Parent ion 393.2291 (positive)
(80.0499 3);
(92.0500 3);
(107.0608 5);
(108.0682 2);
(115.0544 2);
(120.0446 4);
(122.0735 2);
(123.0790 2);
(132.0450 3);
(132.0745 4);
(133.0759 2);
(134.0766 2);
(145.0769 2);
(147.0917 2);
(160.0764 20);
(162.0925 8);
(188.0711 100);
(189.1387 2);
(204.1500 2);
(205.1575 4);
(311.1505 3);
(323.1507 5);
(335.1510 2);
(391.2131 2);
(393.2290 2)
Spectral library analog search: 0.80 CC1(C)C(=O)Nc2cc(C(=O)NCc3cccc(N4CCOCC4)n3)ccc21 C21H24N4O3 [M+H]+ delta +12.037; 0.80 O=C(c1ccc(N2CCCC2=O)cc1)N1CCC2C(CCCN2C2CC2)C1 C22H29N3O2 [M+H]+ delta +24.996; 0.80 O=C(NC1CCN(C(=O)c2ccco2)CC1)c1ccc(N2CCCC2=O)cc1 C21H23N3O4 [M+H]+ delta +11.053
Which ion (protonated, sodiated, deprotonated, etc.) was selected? [M+H]+
What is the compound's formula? C23H28N4O2
What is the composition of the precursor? C23H29N4O2+
Annotated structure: O=C(NCc1ccnc(N2CCCCCC2)c1)c1ccc(N2CCCC2=O)cc1
Instrument: Bruker timsTOF Pro 2
CE: 60 eV
CCS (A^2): 208.0
